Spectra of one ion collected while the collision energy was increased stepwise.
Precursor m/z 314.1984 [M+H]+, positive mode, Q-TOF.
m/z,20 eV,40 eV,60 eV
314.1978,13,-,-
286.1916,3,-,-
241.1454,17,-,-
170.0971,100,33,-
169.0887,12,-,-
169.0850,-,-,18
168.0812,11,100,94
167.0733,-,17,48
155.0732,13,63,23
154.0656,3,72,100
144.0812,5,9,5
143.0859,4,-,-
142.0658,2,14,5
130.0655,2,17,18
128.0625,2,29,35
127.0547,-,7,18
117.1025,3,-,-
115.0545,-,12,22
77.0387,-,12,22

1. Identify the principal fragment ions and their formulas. 241.1454 C14H17N4+, 77.0387 C6H5+
2. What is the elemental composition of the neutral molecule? C17H23N5O
3. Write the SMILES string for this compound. CNC(=O)CC(C)NCc1nnn(-c2ccccc2)c1C1CC1
